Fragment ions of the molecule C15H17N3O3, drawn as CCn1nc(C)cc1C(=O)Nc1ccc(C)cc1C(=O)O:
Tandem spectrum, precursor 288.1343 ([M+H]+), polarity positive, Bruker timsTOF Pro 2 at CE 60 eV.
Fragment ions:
over 30%: 109.0404 [C5H5N2O+] | 5 to 30%: 160.0399 [C9H6NO2+] 106.0660 [C7H8N+] 104.0500 [C7H6N+] 77.0388 [C6H5+] | up to 5%: 134.0606 [C8H8NO+] 79.0545 [C6H7+]
Collision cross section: 170.0
